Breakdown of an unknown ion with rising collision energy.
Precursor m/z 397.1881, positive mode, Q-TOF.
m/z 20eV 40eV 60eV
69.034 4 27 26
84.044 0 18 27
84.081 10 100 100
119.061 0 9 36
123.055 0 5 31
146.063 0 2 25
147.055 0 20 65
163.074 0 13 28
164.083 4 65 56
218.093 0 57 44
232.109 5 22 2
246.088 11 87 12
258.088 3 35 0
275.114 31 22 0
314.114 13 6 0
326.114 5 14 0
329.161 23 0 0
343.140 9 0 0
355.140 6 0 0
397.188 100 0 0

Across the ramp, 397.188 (C21H25N4O4+) is the base peak at the low end and 84.081 (C5H10N+) at the high end.
{"adduct": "[M+H]+", "fragments": "329.161 C17H21N4O3+; 326.114 C17H16N3O4+; 314.114 C16H16N3O4+; 275.114 C13H15N4O3+; 258.088 C13H12N3O3+; 246.088 C12H12N3O3+; 232.109 C12H14N3O2+; 218.093 C11H12N3O2+", "formula": "C21H24N4O4", "smiles": "n1oc(C2CC2)nc1COc1ccc(NC(=O)C2CC(=O)N(CC3CC3)C2)cc1"}
